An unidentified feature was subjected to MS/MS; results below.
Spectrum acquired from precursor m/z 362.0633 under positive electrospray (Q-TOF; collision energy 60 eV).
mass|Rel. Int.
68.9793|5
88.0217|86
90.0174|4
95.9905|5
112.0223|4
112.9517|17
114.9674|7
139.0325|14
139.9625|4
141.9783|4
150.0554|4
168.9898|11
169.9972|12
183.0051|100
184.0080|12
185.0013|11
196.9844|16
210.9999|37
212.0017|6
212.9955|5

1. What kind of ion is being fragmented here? [M+H]+
2. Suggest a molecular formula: C16H15N3O3S2
3. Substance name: N-(2,3-dihydro-1,4-benzodioxin-6-yl)-2-(dimethylamino)thieno[2,3-d][1,3]thiazole-5-carboxamide
4. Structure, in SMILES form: CN(C)c1nc2sc(C(=O)Nc3ccc4c(c3)OCCO4)cc2s1
